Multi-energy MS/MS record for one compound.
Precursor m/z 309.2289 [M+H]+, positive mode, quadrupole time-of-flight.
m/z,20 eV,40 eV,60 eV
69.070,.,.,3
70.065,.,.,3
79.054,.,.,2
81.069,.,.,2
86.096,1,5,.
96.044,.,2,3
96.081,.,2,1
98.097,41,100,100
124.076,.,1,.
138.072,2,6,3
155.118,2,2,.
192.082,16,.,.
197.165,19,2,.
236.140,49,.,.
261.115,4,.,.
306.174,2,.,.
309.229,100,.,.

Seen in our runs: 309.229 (C16H29N4O2+) tops the low-energy scan, 98.097 (C6H12N+) tops the high-energy scan.
Q: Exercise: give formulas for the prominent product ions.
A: 236.140 C12H18N3O2+; 197.165 C11H21N2O+; 98.097 C6H12N+
Q: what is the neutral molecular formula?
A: C16H28N4O2
Q: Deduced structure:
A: Cc1cc(CNC(=O)N2CCC(CN(C)C(C)C)CC2)on1
